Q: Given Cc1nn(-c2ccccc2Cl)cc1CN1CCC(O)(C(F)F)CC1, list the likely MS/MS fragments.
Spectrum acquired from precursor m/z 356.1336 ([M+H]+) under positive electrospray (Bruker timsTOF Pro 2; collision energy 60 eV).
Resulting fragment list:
peaks = {101.0388: 55, 110.9998: (71, "C6H4Cl+"), 128.0497: 100, 129.0564: 71, 138.0108: 37, 164.0267: 94, 169.0762: (91, "C11H9N2+"), 205.0527: (76, "C11H10ClN2+")}
Ion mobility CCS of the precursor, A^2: 183.8
